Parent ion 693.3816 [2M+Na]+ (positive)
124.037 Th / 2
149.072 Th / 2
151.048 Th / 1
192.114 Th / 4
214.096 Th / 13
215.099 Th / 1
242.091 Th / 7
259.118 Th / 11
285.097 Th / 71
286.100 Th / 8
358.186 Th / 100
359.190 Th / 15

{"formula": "C16H25N5O3", "precursor_ion": "C32H50N10NaO6+", "rdbe": "7", "groups": "amide, imide, tertiary amine, urea, pyridine", "smiles": "Cc1cccc(NC(=O)CN(C)CC(=O)NC(=O)NC(C)(C)C)n1", "name": "2-({2-[(tert-butylcarbamoyl)amino]-2-oxoethyl}(methyl)amino)-N-(6-methylpyridin-2-yl)acetamide", "instrument": "Bruker timsTOF Pro 2", "collision_energy": "20/40/60 eV combined", "ccs": "257.9"}
